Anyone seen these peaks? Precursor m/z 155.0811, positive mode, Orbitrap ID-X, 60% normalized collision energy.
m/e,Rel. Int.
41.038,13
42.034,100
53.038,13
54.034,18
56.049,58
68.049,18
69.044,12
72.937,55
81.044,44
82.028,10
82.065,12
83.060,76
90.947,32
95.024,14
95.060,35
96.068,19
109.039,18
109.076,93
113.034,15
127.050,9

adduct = [M+H]+
formula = C7H10N2O2
smiles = CC(C)n1ccnc1C(=O)O
